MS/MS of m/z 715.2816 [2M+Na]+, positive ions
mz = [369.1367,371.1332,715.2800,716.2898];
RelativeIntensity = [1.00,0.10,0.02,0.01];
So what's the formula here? C17H22N4O2S. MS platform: Bruker timsTOF Pro 2. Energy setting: 20 eV. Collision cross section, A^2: 263.2.
